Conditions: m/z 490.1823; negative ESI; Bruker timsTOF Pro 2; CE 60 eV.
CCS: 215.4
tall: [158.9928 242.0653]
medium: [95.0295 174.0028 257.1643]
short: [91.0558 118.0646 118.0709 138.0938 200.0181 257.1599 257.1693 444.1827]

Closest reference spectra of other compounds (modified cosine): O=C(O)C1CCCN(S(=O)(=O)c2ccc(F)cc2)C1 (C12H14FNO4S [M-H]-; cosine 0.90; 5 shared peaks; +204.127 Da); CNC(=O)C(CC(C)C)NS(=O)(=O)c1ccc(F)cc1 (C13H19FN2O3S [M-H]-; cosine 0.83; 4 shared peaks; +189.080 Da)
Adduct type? [M+HCOO]-
Possible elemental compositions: C23H28FN3O3S (+1.2 ppm), C17H30ClF6NO3 (+5.1 ppm), C20H32FN3O3S2 (-6.3 ppm), C17H33FNO9P (-8.1 ppm); 167 CHNOPSFCl formulas within 10 ppm
What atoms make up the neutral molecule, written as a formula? C23H28FN3O3S
Main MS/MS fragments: 257.1643 C16H21N2O-; 242.0653 C11H13FNO2S-; 174.0028 C6H5FNO2S-; 158.9928 C6H4FO2S-; 95.0295 C6H4F-
Annotated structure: O=C(NC1CCN(Cc2ccccc2)C1)C1CCCN(S(=O)(=O)c2ccc(F)cc2)C1
